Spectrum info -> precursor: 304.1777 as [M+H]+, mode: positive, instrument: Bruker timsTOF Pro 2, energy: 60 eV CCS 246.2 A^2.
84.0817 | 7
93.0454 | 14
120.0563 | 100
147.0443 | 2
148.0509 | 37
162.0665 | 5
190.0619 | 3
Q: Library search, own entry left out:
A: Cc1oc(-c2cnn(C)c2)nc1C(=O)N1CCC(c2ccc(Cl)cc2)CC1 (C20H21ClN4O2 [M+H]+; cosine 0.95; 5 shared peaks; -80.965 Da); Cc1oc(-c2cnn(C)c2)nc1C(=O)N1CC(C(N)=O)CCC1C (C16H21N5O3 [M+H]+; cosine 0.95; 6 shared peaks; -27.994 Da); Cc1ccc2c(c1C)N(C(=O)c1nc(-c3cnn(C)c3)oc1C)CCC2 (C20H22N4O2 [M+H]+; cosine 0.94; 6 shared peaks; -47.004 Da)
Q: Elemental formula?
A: C15H21N5O2
Q: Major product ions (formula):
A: 148.0509 C7H6N3O+, 120.0563 C6H6N3+, 93.0454 C5H5N2+
Q: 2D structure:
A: CNC1CCCN(C(=O)c2nc(-c3cnn(C)c3)oc2C)C1
